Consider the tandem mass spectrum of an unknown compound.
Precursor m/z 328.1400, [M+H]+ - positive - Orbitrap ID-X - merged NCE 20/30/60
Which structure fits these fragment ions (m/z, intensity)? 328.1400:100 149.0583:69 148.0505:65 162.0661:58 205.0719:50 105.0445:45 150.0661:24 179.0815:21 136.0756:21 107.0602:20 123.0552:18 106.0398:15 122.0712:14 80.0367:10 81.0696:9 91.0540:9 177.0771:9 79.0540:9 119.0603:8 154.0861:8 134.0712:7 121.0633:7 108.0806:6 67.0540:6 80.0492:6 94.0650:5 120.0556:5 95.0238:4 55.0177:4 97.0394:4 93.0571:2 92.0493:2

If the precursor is [M+H]+, then M = 328.1400 - 1.0073 = 327.1327 Da.
Mass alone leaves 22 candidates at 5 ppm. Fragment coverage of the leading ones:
C16H17N5O3 -1.3 ppm, 100%
C10H18N9O2P +1.9 ppm, 100%
C13H18FN5O4 -4.8 ppm, 100%
Equal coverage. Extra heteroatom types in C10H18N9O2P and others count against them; C16H17N5O3 stands (-1.3 ppm, RDBE 11).
Proposed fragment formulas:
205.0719 C9H9N4O2+, loss of C7H9NO
179.0815 C9H11N2O2+, loss of C7H7N3O
162.0661 C8H8N3O+, loss of C8H10N2O2
150.0661 C7H8N3O+, loss of C9H10N2O2
149.0583 C7H7N3O+, loss of C9H11N2O2
148.0505 C7H6N3O+, loss of C9H12N2O2
105.0445 C6H5N2+, loss of C10H13N3O3
Match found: C16H17N5O3 / CC1(c2cnccn2)NC(=O)N(Cc2noc3c2CCCC3)C1=O
